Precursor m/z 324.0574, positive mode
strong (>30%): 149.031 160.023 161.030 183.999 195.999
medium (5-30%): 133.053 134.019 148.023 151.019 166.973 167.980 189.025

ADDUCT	[M+H]+
CANDIDATE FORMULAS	C14H14ClN3O2S (+1.9 ppm), C12H7F6N3O (+2.5 ppm), C14H8F3N3O3 (-5.1 ppm), C10H12F2N3O5P (+5.8 ppm), C13H11FN3O4P (+9.3 ppm); 84 CHNOPSFCl formulas within 10 ppm
FORMULA	C14H14ClN3O2S
RDBE	9
NAME	N-[3-(5-chloro-1,2,3-thiadiazol-4-yl)phenyl]-2-(cyclopropylmethoxy)acetamide
SMILES	O=C(COCC1CC1)Nc1cccc(-c2nnsc2Cl)c1
INSTRUMENT	Bruker timsTOF Pro 2
COLLISION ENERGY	40 eV
CCS	170.4
